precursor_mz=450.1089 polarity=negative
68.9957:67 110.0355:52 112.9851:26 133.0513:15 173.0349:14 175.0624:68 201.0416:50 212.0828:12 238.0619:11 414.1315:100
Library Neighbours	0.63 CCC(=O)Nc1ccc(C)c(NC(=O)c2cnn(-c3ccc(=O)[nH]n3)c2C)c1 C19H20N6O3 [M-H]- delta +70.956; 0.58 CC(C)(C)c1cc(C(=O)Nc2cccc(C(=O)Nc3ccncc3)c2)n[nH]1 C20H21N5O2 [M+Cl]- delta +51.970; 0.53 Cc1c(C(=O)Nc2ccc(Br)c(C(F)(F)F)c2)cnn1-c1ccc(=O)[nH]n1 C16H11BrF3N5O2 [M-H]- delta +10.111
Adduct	[M+Cl]-
Neutral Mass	415.1393
Candidate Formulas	C18H26NO8P (-0.3 ppm), C16H28F2NO5PS (+0.3 ppm), C21H17N7O3 (+0.5 ppm), C16H26ClF3N3O2P (-2.0 ppm), C18H29ClF3NS2 (+3.1 ppm); 76 CHNOPSFCl formulas within 5 ppm
Formula	C21H17N7O3
Fragments	414.1315 C21H16N7O3-, 238.0619 C13H8N3O2-, 212.0828 C12H10N3O-, 201.0416 C9H5N4O2-, 175.0624 C8H7N4O-, 133.0513 C6H5N4-
Smiles	Cc1c(C(=O)Nc2cccc(C(=O)Nc3ccncc3)c2)cnn1-c1ccc(=O)[nH]n1
Instrument	Orbitrap ID-X, MSn scans merged into one pseudo-MS2
Collision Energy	stepped or merged NCE 15/20/40/60
